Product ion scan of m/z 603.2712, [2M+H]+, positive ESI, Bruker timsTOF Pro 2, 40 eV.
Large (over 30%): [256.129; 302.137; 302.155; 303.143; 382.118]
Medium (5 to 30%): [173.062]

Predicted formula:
C17H19NO4
Ion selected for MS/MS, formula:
C34H39N2O8+
Compound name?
1-(3,7-dimethyl-1-benzofuran-2-carbonyl)-3-methylpyrrolidine-3-carboxylic acid
Annotation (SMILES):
O=C(c1oc2c(C)cccc2c1C)N1CCC(C)(C(=O)O)C1
